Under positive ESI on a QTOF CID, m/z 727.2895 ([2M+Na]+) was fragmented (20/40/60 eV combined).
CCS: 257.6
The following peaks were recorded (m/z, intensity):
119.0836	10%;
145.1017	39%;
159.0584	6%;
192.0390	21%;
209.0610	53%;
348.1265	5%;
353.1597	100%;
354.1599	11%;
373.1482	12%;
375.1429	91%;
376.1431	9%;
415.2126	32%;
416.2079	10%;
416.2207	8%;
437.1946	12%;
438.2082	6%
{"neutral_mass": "352.1511", "formula": "C17H19F3N4O", "smiles": "C1(NC(=O)Nc2ccn(CC(F)(F)F)n2)CC(C)(C)c2ccccc21"}
